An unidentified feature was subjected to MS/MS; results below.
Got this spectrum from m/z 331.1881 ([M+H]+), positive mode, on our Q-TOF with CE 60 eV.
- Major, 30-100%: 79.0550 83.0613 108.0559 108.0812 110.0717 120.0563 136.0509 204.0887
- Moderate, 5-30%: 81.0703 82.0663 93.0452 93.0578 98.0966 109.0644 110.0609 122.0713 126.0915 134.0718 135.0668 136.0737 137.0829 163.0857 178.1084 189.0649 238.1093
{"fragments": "204.0887 C9H10N5O+, 136.0509 C6H6N3O+, 110.0717 C5H8N3+", "formula": "C16H22N6O2", "smiles": "CCC1CC(C(=O)Nc2cn(C)nc2-c2cnn(C)c2)CC(=O)N1"}
